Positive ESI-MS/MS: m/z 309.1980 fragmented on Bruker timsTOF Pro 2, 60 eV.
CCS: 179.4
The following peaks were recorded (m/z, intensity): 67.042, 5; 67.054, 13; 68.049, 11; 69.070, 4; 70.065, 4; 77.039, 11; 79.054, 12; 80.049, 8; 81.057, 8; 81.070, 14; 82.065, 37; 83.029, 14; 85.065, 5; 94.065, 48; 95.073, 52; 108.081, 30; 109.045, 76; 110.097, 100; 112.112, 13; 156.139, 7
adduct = [M+H]+
formula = C17H25FN2O2
groups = amide; tertiary amine; benzene ring; piperidine; aryl fluoride
smiles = CCOCC1CCN(CC(=O)NCc2ccc(F)cc2)CC1
